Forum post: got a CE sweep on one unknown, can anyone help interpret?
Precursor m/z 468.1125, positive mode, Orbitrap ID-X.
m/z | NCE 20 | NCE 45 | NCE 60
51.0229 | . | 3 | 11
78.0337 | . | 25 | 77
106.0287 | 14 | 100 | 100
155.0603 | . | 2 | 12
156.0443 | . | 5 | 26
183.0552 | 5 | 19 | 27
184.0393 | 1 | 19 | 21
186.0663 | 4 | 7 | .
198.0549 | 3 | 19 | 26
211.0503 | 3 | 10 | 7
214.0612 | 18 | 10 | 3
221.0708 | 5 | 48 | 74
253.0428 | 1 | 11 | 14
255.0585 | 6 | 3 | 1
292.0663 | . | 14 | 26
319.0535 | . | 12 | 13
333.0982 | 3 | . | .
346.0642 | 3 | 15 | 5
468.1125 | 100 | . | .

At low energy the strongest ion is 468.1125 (C25H18N5O3S+), but at high energy 106.0287 (C6H4NO+) outgrows it.
ADDUCT	[M+H]+
FRAGMENTS	346.0642 C19H12N3O2S+; 319.0535 C18H11N2O2S+; 253.0428 C14H9N2OS+; 221.0708 C14H9N2O+; 214.0612 C11H8N3O2+; 106.0287 C6H4NO+; 78.0337 C5H4N+; 51.0229 C4H3+
FORMULA	C25H17N5O3S
SMILES	O=C(NN=Cc1ccc(Sc2nc3ccccc3c(=O)n2-c2ccccc2)o1)c1ccncc1
